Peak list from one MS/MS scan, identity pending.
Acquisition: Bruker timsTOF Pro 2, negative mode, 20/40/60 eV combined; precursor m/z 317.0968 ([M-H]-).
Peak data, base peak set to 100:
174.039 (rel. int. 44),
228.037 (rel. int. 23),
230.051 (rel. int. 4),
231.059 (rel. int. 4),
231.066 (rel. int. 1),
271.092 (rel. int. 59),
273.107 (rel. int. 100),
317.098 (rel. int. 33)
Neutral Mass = 318.1038
Precursor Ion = C16H17N2O3S-
Fragments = 273.107 C15H17N2OS-; 271.092 C15H15N2OS-; 231.059 C12H11N2OS-; 230.051 C12H10N2OS-; 228.037 C12H8N2OS-; 174.039 C10H8NS-
Neutral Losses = CO2 (carbon dioxide) to 273.107, CH2O2 (formic acid (or H2O + CO)) to 271.092
Formula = C16H18N2O3S
Rdbe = 9
Groups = carboxylic acid, amide, benzene ring, thiazole
Smiles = c1sc(-c2cccc(C(=O)N(CCC)CC(=O)O)c2)nc1C
